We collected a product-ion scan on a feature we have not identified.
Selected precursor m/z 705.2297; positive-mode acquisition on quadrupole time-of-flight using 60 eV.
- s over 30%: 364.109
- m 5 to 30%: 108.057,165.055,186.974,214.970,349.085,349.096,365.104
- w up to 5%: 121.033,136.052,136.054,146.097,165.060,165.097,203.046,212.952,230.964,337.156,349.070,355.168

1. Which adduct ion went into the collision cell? [2M+Na]+
2. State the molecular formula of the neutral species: C18H19N3O2S
3. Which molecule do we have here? 1-{[4-(2-methoxy-5-methylphenyl)-1,3-thiazol-2-yl]methyl}-4,6-dimethyl-1,2-dihydropyrimidin-2-one
4. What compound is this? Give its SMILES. COc1ccc(C)cc1-c1csc(Cn2c(C)cc(C)nc2=O)n1
